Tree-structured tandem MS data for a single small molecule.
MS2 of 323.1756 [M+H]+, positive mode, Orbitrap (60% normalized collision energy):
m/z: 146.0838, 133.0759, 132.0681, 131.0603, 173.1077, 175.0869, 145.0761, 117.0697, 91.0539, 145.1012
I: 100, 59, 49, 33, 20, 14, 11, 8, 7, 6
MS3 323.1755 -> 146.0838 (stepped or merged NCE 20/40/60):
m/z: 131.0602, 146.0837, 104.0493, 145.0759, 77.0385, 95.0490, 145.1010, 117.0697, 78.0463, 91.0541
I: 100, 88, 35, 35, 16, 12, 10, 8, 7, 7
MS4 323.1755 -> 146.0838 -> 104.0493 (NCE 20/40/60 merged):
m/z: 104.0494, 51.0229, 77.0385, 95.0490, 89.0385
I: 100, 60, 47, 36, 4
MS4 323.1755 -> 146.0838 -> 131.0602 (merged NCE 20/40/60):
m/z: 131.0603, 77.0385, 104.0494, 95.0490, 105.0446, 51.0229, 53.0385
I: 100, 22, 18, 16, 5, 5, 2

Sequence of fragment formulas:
C20H23N2O2+ -(C11H13O2)-> C9H10N2+ -(C2H4N)-> C7H6N+
C20H23N2O2+ -(C11H13O2)-> C9H10N2+ -(CH3)-> C8H7N2+
Formula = C20H22N2O2
Smiles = C(O)(COc1ccc2c(c1)CCC2)Cn1c(C)nc2ccccc21
Name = 3-indan-5-yloxy-1-(2-methylbenzimidazolyl)propan-2-ol
